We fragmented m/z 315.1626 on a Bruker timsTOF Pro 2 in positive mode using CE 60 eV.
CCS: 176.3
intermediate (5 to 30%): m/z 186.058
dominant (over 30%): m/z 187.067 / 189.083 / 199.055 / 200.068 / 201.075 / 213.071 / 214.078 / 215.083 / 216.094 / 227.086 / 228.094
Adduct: [M+H]+. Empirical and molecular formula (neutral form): C17H19FN4O. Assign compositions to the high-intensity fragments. 228.094 C13H11FN3+, 216.094 C12H11FN3+, 214.078 C12H9FN3+, 189.083 C11H10FN2+, 187.067 C11H8FN2+. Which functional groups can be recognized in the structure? amide, nitrile, benzene ring, pyridine, aryl fluoride. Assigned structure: Cc1cc(F)cc2c(N(C)CC(=O)NC(C)C)c(C#N)cnc12.
